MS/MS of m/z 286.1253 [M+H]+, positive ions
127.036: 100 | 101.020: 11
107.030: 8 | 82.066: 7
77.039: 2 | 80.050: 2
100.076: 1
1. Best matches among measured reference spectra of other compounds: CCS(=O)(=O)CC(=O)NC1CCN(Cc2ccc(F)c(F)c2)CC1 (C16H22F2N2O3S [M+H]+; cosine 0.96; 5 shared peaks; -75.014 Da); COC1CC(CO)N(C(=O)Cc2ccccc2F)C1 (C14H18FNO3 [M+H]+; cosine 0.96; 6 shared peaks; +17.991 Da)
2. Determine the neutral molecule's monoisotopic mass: 285.1176
3. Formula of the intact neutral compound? C14H17F2NO3
4. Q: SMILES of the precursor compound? COC1CC(CO)N(C(=O)Cc2c(F)cccc2F)C1
5. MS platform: Bruker timsTOF Pro 2
6. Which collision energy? 60 eV
7. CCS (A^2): 158.2
